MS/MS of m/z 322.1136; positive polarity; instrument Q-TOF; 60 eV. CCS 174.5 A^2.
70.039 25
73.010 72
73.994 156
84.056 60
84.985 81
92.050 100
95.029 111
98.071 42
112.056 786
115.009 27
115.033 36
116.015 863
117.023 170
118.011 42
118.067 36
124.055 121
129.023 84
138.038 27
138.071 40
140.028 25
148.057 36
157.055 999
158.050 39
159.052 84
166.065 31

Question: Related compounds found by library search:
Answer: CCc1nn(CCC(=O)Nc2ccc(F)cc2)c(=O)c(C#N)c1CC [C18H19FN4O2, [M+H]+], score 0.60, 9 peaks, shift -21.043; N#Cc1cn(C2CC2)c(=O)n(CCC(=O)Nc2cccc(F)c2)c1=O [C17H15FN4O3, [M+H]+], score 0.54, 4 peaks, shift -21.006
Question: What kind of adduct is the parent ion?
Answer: [M+H]+
Question: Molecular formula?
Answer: C14H16FN5OS
Question: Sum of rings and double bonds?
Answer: 9
Question: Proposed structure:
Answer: Nc1nnc(SCCC(=O)Nc2cccc(F)c2)n1C1CC1
